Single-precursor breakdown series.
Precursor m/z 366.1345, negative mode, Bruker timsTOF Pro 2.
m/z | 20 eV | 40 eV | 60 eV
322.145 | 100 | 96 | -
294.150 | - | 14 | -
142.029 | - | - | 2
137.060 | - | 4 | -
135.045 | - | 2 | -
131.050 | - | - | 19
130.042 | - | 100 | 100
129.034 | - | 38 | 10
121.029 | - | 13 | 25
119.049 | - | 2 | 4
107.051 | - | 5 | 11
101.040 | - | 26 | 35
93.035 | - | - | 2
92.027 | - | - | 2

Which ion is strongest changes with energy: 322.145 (C20H20NO3-) at the low end, 130.042 (C9H6O-) at the high end.
1. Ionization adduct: [M-H]-
2. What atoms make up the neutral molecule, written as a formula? C21H21NO5
3. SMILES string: N1(Cc2ccc3oc(C(=O)O)cc3c2)CCOC(c2cccc(OC)c2)C1
